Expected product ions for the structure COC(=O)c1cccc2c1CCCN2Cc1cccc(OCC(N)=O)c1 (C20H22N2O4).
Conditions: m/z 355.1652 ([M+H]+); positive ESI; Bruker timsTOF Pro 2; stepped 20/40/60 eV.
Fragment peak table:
77.039 : 14
107.049 : 100
131.073 : 17
164.071 : 98
190.087 : 22
191.094 : 21
278.118 : 17
323.139 : 82
